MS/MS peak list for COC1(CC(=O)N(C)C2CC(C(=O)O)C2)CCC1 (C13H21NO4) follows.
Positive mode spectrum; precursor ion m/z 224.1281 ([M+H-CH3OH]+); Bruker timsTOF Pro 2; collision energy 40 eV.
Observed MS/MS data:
over 30%: 67.054 [C5H7+] 71.049 [C4H7O+] 77.040 [C6H5+] 81.035 [C5H5O+] 91.055 [C7H7+] 99.045 [C5H7O2+] 112.077 [C6H10NO+]. 5 to 30%: 82.065 [C5H8N+] 103.056 162.032.
CCS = 152.7
